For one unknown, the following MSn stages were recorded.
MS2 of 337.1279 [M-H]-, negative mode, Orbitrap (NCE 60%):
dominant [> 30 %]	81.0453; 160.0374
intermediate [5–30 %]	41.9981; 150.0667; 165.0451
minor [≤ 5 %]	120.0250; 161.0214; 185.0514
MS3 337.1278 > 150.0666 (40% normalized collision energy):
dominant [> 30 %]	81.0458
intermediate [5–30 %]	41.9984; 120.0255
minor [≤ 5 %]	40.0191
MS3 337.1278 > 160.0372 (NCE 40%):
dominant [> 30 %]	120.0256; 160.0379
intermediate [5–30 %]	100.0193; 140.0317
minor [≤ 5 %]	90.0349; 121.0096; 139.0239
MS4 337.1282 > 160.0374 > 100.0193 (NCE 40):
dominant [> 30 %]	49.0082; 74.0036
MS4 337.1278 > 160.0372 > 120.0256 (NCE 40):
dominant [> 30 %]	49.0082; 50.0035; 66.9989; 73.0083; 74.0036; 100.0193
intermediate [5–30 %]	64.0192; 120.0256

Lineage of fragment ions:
C16H16F3N4O- -(C9H8F3N)-> C7H8N3O-
C16H16F3N4O- -(C9H11N3O)-> C7H5F3N- -(F3H3)-> C7H2N-
C16H16F3N4O- -(C9H11N3O)-> C7H5F3N- -(F2H2)-> C7H3FN-
{"formula": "C16H17F3N4O", "smiles": "Cc1ncc(C(=O)N2CCN(c3cccc(C(F)(F)F)c3)CC2)[nH]1"}
